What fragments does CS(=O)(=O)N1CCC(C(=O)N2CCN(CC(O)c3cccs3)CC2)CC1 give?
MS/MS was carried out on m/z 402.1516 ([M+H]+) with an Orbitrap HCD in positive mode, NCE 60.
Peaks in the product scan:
DOMINANT (above 30% of base peak):
84.0805 [C5H10N+] 162.0583 [C6H12NO2S+]
INTERMEDIATE (5-30%):
56.0494 [C3H6N+] 82.0649 [C5H8N+] 83.0727 [C5H9N+] 97.0758 [C5H9N2+] 108.0111 [C2H6NO2S+] 111.0261 [C6H7S+] 152.0527 [C8H10NS+] 194.0873 [C10H14N2S+] 195.0951 [C10H15N2S+]
MINOR (below 5%):
138.0912 [C8H12NO+]
